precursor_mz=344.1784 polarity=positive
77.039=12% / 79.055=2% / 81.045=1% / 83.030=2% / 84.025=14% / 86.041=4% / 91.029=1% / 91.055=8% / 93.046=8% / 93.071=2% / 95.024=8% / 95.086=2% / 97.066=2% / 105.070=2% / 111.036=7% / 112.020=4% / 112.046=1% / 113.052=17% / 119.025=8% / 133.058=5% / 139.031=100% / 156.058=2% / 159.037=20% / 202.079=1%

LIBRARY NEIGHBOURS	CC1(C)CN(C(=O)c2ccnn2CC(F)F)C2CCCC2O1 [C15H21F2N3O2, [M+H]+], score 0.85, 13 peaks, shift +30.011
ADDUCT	[M+H]+
NEUTRAL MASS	343.1707
CANDIDATE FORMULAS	C11H29N5O3S2 (-0.2 ppm), C16H23F2N3O3 (+1.1 ppm), C14H25F4N3S (+1.7 ppm), C16H23F6N (-6.8 ppm), C14H25N5O3S (+9.7 ppm); 43 CHNOPSFCl formulas within 10 ppm
FORMULA	C16H23F2N3O3
FRAGMENTS	159.037 C6H5F2N2O+; 95.024 C4H3N2O+; 91.055 C7H7+
GROUPS	amide, pyrazole
SMILES	CCOC1CC(NC(=O)c2ccnn2CC(F)F)C12CCOCC2
INSTRUMENT	Bruker timsTOF Pro 2
COLLISION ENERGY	60 eV
CCS	182.8
